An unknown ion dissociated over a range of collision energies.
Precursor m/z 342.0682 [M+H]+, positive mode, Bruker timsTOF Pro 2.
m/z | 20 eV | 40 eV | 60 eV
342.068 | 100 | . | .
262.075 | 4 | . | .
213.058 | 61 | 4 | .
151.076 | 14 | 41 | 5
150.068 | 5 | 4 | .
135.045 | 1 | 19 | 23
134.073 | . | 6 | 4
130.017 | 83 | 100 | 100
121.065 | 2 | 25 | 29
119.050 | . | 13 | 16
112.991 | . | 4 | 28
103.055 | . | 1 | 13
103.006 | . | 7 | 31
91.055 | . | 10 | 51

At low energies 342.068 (C14H17ClN3O3S+) dominates the spectrum; 130.017 (C4H5ClN3+) does so at high energies.
For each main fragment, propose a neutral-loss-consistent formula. 213.058 C10H13O3S+; 130.017 C4H5ClN3+; 112.991 C4H2ClN2+; 103.055 C8H7+; 91.055 C7H7+. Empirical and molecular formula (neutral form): C14H16ClN3O3S. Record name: 5-chloro-N-[1-(4-methanesulfonyl-3-methoxyphenyl)ethyl]pyrimidin-2-amine. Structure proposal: c1cc(S(C)(=O)=O)c(OC)cc1C(C)Nc1ncc(Cl)cn1.
